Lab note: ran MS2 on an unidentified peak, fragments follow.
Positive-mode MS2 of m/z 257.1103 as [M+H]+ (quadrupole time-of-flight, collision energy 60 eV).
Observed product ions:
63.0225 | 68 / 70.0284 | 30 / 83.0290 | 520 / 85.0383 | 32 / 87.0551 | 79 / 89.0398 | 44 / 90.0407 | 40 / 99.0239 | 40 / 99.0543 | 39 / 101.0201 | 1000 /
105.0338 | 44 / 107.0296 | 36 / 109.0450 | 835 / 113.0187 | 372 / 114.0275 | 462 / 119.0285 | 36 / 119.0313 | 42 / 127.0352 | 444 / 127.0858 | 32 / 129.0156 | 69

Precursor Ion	C12H15F2N2O2+
Fragments	129.0156 C6H3F2O+; 127.0352 C7H5F2+; 114.0275 C6H4F2+; 113.0187 C6H3F2+; 109.0450 C7H6F+; 101.0201 C5H3F2+; 87.0551 C3H7N2O+; 83.0290 C5H4F+
Formula	C12H14F2N2O2
Groups	urea; benzene ring; aryl fluoride
Smiles	C=CCNC(=O)NCCOc1ccc(F)cc1F
